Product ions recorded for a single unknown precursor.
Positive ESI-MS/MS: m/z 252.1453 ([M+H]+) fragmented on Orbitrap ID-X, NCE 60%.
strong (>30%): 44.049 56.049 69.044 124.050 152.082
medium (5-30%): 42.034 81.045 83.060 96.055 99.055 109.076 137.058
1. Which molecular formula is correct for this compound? C11H17N5O2
2. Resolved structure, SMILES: CCc1nn(C)cc1NC(=O)N1CCNC(=O)C1
